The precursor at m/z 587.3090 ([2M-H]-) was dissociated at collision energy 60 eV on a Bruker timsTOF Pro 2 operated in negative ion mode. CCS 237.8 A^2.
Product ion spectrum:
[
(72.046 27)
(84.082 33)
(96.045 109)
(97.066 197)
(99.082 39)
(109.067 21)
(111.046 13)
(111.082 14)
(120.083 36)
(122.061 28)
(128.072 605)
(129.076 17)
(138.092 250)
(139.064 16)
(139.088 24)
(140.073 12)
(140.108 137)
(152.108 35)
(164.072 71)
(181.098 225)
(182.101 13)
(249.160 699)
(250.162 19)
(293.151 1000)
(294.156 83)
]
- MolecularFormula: C15H22N2O4
- Key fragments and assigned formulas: 293.151 C15H21N2O4-; 249.160 C14H21N2O2-; 181.098 C9H13N2O2-; 140.108 C8H14NO-; 138.092 C8H12NO-; 128.072 C6H10NO2-; 97.066 C6H9O-; 96.045 C5H6NO-
- Which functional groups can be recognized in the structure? carboxylic acid; amide
- SMILES: C(=O)(O)C(C)(NC(=O)C(C)Cc1c(C)noc1C)C1CC1
